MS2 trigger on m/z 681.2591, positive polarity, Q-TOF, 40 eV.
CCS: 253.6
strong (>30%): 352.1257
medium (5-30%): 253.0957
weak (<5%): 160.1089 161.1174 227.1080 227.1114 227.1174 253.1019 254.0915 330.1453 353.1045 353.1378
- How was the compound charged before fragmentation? [2M+Na]+
- Uncharged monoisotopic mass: 329.1351
- Which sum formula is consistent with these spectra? C15H18F3N3O2
- Give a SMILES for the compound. O=C(CN1CCC(c2ccccc2)C1)NC(=O)NCC(F)(F)F
